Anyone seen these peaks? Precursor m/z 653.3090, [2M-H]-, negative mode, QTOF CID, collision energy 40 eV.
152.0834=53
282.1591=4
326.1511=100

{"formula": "C18H21N3O3", "precursor_ion": "C36H41N6O6-", "fragments": "326.1511 C18H20N3O3-; 152.0834 C7H10N3O-", "rdbe": "10", "smiles": "CCCc1cc(C(=O)N2CC(C(=O)O)C(c3ccccc3)C2)[nH]n1"}
